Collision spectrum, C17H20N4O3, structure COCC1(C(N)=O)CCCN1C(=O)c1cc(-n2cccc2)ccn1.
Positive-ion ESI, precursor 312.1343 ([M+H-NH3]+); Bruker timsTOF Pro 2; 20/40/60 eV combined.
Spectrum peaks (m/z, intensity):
89.040 74
116.050 289
142.053 96 C9H6N2+
143.061 897 C9H7N2+
161.072 86 C9H9N2O+
171.056 72 C10H7N2O+
284.140 999 C16H18N3O2+
312.135 110 C17H18N3O3+
